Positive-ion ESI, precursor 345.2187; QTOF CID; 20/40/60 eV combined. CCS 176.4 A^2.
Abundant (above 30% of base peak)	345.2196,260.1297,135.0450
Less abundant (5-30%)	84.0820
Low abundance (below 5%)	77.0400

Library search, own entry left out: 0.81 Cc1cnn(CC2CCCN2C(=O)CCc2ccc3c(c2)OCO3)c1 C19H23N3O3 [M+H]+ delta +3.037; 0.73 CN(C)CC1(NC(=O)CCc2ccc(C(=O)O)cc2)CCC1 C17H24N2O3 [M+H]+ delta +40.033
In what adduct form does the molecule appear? [M+H]+
Which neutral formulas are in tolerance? C20H28F4 (-3.7 ppm), C20H28N2O3 (+4.2 ppm), C14H29N6O2P (+7.2 ppm), C15H28F4N2O2 (+7.9 ppm), C12H27F3N6O2 (-9.7 ppm); 27 CHNOPSFCl formulas within 10 ppm
Chemical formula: C20H28N2O3
Report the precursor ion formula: C20H29N2O3+
Assign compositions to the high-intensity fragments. 260.1297 C15H18NO3+; 135.0450 C8H7O2+; 84.0820 C5H10N+
What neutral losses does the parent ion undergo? C5H11N (piperidine) to 260.1297
Functional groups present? amide, tertiary amine, benzene ring, piperidine, pyrrolidine
Predicted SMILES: O=C(CCc1cccc2c1OCO2)N1CCCC1CN1CCCCC1
What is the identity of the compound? 3-(1,3-dioxaindan-4-yl)-1-{2-[(piperidin-1-yl)methyl]pyrrolidin-1-yl}propan-1-one
